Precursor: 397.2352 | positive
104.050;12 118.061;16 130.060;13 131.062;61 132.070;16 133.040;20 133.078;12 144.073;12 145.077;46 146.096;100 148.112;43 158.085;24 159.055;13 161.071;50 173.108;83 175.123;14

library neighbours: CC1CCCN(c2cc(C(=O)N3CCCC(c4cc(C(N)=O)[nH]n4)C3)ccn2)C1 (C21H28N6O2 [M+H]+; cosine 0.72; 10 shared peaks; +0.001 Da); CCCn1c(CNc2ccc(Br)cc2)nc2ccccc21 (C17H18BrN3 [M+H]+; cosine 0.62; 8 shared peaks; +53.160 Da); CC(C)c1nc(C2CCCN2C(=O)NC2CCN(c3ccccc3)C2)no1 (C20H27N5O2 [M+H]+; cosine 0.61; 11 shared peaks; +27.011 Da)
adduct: [M+H]+
neutral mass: 396.2274
candidate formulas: C21H28N6O2 (+1.4 ppm), C20H33ClN4O2 (-3.2 ppm), C19H38FO3PS (+4.0 ppm), C16H34FN4O4P (-5.7 ppm); 55 CHNOPSFCl formulas within 10 ppm
formula: C21H28N6O2
groups: amide, pyridine, piperidine, pyrazole
smiles: CC1CCCN(c2cc(C(=O)NCC3CCn4ncc(C(N)=O)c4C3)ccn2)C1
instrument: Bruker timsTOF Pro 2
collision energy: 60 eV
ccs: 198.5
